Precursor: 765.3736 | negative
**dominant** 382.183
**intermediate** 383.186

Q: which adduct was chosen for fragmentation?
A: [2M-H]-
Q: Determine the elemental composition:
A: C23H26FNO3
Q: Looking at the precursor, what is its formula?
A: C46H51F2N2O6-
Q: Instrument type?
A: Bruker timsTOF Pro 2
Q: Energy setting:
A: 20 eV
Q: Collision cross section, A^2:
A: 268.2
